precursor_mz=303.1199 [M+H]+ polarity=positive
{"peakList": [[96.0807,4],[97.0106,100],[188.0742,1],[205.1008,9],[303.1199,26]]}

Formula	C13H22N2O2S2
Smiles	CCS(=O)(=O)NCC1CCN(Cc2ccsc2)CC1
Instrument	Orbitrap ID-X
Collision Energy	30% (normalized)
